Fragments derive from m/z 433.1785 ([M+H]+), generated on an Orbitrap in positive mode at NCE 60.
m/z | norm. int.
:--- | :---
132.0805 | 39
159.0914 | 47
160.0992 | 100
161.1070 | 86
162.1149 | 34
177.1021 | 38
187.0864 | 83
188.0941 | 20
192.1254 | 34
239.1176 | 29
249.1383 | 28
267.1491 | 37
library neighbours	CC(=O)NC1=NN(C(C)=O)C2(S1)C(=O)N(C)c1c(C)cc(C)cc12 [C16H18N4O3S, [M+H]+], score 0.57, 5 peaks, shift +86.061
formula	C22H28N2O5S
precursor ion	C22H29N2O5S+
groups	amide; methoxy; aniline nitrogen; sulfonamide; benzene ring
smiles	CCCOc1ccc(S(=O)(=O)Nc2ccc3c(c2)N(C(=O)COC)CCC3)cc1C
